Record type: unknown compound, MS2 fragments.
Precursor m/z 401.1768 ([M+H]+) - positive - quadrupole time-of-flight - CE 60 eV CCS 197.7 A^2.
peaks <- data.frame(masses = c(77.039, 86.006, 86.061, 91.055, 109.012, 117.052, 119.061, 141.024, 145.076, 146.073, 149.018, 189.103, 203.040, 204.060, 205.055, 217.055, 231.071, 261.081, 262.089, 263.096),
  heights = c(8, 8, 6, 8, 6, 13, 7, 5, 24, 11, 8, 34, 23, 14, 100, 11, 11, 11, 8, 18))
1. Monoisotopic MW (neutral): 400.1681
2. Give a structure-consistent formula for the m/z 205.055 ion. C9H9N4S+
3. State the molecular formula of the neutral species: C19H24N6O2S
4. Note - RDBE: 11
5. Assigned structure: CC(C)(C)c1nc(CSc2nnc(N3CCOCC3)n2-c2ccccc2)no1
